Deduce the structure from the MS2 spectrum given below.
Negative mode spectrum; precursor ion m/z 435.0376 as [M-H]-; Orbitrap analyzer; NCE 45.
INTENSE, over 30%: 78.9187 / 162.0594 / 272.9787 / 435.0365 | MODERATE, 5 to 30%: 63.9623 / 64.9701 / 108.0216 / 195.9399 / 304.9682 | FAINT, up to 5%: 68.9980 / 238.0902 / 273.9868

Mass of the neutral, [M-H]- basis: 435.0376 + 1.0073 = 436.0449 Da
The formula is C19H21BrN2O3S (-1.7 ppm, RDBE 10).
Working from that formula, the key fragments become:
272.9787 C13H8BrNO-, loss of C6H12NO2S
195.9399 C7H3BrNO-, loss of C12H17NO2S
162.0594 C6H12NO2S-, loss of C13H8BrNO
78.9187 Br-, loss of C19H20N2O3S; bromide
64.9701 HO2S-, loss of C19H19BrN2O
Annotated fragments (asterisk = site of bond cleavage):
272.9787 *c1cccc(C(=O)Nc2cccc(Br)c2)c1
195.9399 *C(=O)Nc1cccc(Br)c1
162.0594 *S(=O)(=O)N1CCCCCC1
Class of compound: Benzenoids > Benzene and substituted derivatives > Anilides
Solution: AK-7 (C19H21BrN2O3S), SMILES O=C(Nc1cccc(Br)c1)c1cccc(S(=O)(=O)N2CCCCCC2)c1.
